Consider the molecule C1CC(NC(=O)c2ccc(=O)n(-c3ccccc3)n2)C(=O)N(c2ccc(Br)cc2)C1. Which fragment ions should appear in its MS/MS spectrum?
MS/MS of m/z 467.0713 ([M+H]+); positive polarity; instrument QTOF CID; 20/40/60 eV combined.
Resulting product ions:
467.073 -- 57 = C22H20BrN4O3+
224.007 -- 100 = C10H11BrN+
199.051 -- 20 = C11H7N2O2+
183.968 -- 16
181.960 -- 8 = C7H5BrN+
115.055 -- 15 = C9H7+
77.039 -- 20 = C6H5+
